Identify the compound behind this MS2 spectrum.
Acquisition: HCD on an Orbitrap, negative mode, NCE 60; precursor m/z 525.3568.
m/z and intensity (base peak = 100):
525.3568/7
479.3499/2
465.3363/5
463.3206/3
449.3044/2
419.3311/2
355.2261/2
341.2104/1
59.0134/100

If [M-H]- is correct, the neutral compound is 525.3568 + 1.0073 = 526.3641 Da.
Only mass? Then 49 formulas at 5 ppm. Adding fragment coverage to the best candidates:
C26H47FN6O4 -0.4 ppm, 100%
C27H51N4O4P -1.4 ppm, 100%
C33H50O5 -3.3 ppm, 98%
Result: C33H50O5 (-3.3 ppm, RDBE 9). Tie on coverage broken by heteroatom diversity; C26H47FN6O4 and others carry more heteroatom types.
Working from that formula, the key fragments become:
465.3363 C31H45O3-, loss of acetic acid (C2H4O2)
59.0134 C2H3O2-, loss of C31H46O3; acetate or sugar cross-ring ion
Which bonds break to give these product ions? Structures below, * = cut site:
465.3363 *C1CCC2(C)C3=CCC4(C)C(C(CCC(=C)C(C)C)C(=O)O)C(O)CC4(C)C3=CCC2C1(C)C
59.0134 *OC(C)=O
Predicted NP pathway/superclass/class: Terpenoids > Triterpenoids
The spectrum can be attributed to dehydropachymic acid, C33H50O5, C=C(CCC(C(=O)O)C1C(O)CC2(C)C3=CCC4C(C)(CCC(OC(C)=O)C4(C)C)C3=CCC12C)C(C)C.
